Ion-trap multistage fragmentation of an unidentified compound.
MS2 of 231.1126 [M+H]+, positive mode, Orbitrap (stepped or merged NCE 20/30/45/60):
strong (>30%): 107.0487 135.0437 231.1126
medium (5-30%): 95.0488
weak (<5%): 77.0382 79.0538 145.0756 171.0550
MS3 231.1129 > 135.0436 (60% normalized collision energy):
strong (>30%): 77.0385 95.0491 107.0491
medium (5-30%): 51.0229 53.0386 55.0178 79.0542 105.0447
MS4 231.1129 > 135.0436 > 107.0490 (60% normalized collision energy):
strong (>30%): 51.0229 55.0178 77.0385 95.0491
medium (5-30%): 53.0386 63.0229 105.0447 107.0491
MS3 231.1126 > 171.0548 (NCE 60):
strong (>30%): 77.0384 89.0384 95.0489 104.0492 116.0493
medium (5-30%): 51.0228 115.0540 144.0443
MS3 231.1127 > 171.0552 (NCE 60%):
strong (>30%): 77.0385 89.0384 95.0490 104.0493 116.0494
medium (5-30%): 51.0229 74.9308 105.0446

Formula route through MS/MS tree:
C13H15N2O2+ -(C5H8N2)-> C8H7O2+ -(CO)-> C7H7O+
C13H15N2O2+ -(C3H8O)-> C10H7N2O+
C13H15N2O2+ -(C3H8O)-> C10H7N2O+
{"formula": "C13H14N2O2", "smiles": "Cc1cc(C)n(Cc2ccc(C(=O)O)cc2)n1"}
